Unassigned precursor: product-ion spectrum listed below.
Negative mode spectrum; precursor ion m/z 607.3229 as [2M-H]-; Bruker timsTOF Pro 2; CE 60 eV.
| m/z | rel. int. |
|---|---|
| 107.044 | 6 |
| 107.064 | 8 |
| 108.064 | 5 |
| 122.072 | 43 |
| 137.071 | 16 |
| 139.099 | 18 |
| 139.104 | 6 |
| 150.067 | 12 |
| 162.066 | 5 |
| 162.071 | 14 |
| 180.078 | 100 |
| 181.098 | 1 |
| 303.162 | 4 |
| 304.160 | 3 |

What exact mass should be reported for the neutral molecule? 304.1648
PRECURSOR_FORMULA: C28H39N12O4-
Give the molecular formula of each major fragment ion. 180.078 C8H10N3O2-; 150.067 C7H8N3O-; 139.099 C6H11N4-; 137.071 C7H9N2O-; 122.072 C6H8N3-
Formula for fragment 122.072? C6H8N3-
State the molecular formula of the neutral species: C14H20N6O2
Hydrogen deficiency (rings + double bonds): 8
Functional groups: amide, pyrazole
Identify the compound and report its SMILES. CCc1nc(C(C)NC(=O)c2c[nH]nc2C2CCOC2)n[nH]1
